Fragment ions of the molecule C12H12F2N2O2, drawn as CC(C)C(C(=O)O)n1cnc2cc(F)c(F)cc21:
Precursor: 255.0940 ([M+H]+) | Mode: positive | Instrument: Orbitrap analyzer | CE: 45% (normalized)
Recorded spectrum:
LARGE [> 30 %] | 155.041 [C7H5F2N2+]
MEDIUM [5–30 %] | 55.054 [C4H7+] 59.049 [C3H7O+]
SMALL [≤ 5 %] | 45.033 57.033 [C3H5O+]
